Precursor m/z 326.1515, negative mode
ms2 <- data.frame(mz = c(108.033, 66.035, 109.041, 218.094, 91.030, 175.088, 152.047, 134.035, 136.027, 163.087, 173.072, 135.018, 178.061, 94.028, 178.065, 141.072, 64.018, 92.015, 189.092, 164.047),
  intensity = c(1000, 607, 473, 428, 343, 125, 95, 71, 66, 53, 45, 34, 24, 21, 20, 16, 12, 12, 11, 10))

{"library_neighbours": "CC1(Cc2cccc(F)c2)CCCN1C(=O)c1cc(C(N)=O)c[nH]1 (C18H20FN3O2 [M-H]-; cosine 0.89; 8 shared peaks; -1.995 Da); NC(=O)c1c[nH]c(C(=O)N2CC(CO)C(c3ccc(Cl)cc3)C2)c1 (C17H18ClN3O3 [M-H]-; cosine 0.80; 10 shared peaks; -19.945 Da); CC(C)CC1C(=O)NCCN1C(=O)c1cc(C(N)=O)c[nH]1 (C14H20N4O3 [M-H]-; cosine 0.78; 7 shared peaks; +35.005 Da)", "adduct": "[M-H]-", "formula": "C18H21N3O3", "rdbe": "10", "smiles": "NC(=O)c1c[nH]c(C(=O)N2CCCC2(CO)Cc2ccccc2)c1", "instrument": "Bruker timsTOF Pro 2", "collision_energy": "60 eV", "ccs": "180.7"}
